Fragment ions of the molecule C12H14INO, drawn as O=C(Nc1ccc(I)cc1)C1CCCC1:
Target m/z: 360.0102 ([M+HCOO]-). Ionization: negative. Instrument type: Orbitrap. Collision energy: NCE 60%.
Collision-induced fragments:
strong (>30%): 126.9044 [I-]
medium (5-30%): 44.9976 314.0049 [C12H13INO-]
